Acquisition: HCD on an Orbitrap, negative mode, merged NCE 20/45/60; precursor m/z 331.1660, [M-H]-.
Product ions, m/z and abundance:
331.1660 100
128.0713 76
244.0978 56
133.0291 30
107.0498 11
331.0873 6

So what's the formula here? C18H24N2O4
Q: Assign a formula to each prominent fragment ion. 244.0978 C14H14NO3-, 133.0291 C8H5O2-, 128.0713 C6H10NO2-
What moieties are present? amide, phenol, benzene ring, piperidine, morpholine
Proposed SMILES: O=C(Cc1cccc(O)c1)N1CCC(C(=O)N2CCOCC2)CC1
